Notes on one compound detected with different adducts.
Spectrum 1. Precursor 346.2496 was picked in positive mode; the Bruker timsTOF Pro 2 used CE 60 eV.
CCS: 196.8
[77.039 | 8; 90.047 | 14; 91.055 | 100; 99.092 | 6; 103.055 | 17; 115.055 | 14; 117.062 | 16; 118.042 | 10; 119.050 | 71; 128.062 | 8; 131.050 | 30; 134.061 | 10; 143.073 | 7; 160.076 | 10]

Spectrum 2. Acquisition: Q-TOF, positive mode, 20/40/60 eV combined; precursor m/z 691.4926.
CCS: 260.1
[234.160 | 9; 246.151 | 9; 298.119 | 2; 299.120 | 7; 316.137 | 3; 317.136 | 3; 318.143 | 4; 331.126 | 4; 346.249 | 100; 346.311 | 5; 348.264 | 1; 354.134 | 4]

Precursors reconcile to 345.2423 from 346.2496 as [M+H]+, 345.2427 from 691.4926 as [2M+H]+.
1. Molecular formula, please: C20H31N3O2
2. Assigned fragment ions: from the [M+H]+ precursor, 131.050 C9H7O+; 119.050 C8H7O+; 115.055 C9H7+; 103.055 C8H7+; 91.055 C7H7+
3. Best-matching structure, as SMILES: c1cc(CN2CCN(C)CC2)cc(C(=O)NC2CCCOC2(C)C)c1
